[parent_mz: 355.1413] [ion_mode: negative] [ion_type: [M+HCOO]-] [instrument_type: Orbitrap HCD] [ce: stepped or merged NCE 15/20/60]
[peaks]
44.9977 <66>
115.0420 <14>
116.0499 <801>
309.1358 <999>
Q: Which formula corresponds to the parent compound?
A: C17H18N4O2
Q: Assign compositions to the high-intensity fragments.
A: 309.1358 C17H17N4O2-; 116.0499 C8H6N-
Q: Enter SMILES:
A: O=C(Nc1cnn(CC2CCCO2)c1)c1ccc2[nH]ccc2c1
